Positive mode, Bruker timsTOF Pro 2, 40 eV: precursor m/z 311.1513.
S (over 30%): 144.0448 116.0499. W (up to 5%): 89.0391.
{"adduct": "[M+H]+", "formula": "C17H18N4O2", "precursor_ion": "C17H19N4O2+", "fragments": "144.0448 C9H6NO+; 116.0499 C8H6N+", "groups": "amide; benzene ring; indole; piperidine", "smiles": "Cc1noc(C2CCN(C(=O)c3cccc4cc[nH]c34)CC2)n1"}
